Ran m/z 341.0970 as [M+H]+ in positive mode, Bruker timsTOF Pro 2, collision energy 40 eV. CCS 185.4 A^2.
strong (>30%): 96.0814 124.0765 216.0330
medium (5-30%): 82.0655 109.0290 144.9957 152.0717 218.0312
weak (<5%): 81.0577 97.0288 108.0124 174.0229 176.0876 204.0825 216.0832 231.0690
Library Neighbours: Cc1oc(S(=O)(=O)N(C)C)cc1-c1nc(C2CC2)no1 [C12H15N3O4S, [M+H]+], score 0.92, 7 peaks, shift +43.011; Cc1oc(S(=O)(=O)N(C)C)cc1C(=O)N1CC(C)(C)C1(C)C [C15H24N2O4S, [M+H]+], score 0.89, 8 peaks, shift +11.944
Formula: C15H17FN2O4S
Smiles: Cc1cc(NC(=O)c2cc(S(=O)(=O)N(C)C)oc2C)ccc1F
